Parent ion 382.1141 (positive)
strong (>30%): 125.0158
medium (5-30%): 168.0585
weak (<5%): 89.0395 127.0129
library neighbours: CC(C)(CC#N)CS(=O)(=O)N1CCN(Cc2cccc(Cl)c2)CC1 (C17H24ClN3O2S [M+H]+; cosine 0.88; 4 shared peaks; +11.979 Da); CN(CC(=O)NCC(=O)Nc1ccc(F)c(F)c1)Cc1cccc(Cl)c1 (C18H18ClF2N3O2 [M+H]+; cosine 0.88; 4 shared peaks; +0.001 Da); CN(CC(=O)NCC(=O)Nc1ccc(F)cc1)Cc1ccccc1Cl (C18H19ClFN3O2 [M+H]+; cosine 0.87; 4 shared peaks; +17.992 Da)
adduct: [M+H]+
formula: C18H18ClF2N3O2
smiles: c1ccc(CN(C)CC(=O)NCC(=O)Nc2ccc(F)c(F)c2)c(Cl)c1
name: 2-{[(2-chlorophenyl)methyl](methyl)amino}-N-{[(3,4-difluorophenyl)carbamoyl]methyl}acetamide
instrument: Bruker timsTOF Pro 2
collision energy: 40 eV
ccs: 193.1
